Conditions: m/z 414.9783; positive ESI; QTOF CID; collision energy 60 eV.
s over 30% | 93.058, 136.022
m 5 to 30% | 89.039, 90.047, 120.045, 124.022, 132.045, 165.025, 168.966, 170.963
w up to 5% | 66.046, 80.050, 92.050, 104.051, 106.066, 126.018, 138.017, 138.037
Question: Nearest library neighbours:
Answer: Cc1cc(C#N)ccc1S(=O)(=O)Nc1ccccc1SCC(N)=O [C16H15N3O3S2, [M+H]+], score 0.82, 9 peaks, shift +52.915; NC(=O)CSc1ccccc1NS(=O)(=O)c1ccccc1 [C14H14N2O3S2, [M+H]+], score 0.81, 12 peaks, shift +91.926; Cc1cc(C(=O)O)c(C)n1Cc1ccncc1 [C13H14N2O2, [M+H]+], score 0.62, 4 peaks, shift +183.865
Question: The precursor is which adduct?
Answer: [M+H]+
Question: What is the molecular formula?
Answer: C15H15BrN2O3S2
Question: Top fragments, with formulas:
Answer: 168.966 C7H6Br+; 138.037 C7H8NS+; 136.022 C7H6NS+; 124.022 C6H6NS+; 93.058 C6H7N+; 90.047 C7H6+; 89.039 C7H5+
Question: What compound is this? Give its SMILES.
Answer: Cc1ccc(S(=O)(=O)Nc2ccccc2SCC(N)=O)c(Br)c1
Question: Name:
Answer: 2-{[2-(2-bromo-4-methylbenzenesulfonamido)phenyl]sulfanyl}acetamide
